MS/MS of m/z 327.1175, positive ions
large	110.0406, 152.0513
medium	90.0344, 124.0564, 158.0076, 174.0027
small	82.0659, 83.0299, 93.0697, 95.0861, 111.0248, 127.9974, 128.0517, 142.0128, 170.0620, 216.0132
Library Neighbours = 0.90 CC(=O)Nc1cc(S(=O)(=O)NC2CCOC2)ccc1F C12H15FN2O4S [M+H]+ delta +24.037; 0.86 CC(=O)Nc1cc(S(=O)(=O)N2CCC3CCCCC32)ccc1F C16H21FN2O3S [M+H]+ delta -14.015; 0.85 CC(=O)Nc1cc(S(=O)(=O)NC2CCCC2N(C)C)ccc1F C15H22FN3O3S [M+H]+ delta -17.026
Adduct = [M+H]+
Formula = C15H19FN2O3S
Fragments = 174.0027 C6H5FNO2S+, 158.0076 C6H5FNOS+, 152.0513 C8H7FNO+, 124.0564 C7H7FN+, 110.0406 C6H5FN+
Smiles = CC(=O)Nc1cc(S(=O)(=O)NC2CC2C2CCC2)ccc1F
Instrument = Bruker timsTOF Pro 2
Collision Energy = 40 eV
Ccs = 184.3
